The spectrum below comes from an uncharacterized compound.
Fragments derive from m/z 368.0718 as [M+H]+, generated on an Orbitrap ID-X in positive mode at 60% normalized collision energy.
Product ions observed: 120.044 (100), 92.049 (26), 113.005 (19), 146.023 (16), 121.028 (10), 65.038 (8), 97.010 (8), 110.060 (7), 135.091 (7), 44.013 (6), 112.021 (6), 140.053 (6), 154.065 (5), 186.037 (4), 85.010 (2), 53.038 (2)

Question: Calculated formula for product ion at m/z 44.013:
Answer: CH2NO+
Question: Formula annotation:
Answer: C15H17N3O4S2
Question: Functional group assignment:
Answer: amide, sulfonamide, benzene ring, thiophene
Question: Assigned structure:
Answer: CCNC(=O)c1ccc(NC(=O)Cc2ccc(S(N)(=O)=O)s2)cc1
